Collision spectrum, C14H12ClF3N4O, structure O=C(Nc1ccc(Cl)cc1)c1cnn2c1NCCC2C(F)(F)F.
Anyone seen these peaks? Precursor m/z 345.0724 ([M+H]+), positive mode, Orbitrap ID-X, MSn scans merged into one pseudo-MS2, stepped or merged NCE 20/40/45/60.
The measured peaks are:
40.018;0.07 <C2H2N+>
66.034;0.05
67.029;0.05 <C3H3N2+>
68.013;0.19
75.023;0.07 <C6H3+>
94.040;0.08 <C4H4N3+>
95.024;0.55 <C4H3N2O+>
96.056;0.07 <C4H6N3+>
122.035;0.96 <C5H4N3O+>
129.010;0.11
138.010;0.10 <C7H5ClN+>
139.006;0.09
140.045;1.00
165.021;0.04
192.074;0.04 <C7H9F3N3+>
218.054;0.73 <C8H7F3N3O+>
231.043;0.56 <C11H8ClN4+>
236.064;0.22
249.054;0.05 <C11H10ClN4O+>
345.072;0.66 <C14H13ClF3N4O+>
